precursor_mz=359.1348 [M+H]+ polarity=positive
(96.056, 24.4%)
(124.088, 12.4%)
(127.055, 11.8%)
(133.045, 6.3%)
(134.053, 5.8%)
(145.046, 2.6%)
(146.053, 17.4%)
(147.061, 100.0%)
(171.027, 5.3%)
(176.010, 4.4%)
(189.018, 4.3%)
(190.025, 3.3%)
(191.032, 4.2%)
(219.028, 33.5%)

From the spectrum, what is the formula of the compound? C18H19FN4OS. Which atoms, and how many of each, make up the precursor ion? C18H20FN4OS+. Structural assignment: CCn1nc(C)c(CNC(=O)c2cc(-c3ccc(F)cc3)c(C)s2)n1. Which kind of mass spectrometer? Bruker timsTOF Pro 2. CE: 60 eV.
